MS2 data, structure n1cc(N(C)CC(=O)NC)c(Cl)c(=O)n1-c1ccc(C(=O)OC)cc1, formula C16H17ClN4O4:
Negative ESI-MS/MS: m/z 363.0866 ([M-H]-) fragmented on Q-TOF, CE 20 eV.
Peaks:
above 30% of base peak: m/z 159.0335 186.0445 208.0170 336.0769 [C15H15ClN3O4-]
5-30%: m/z 300.0991 [C15H14N3O4-]
below 5%: m/z 155.0014 [C6H4ClN2O-] 244.0592
Ion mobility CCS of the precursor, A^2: 183.8
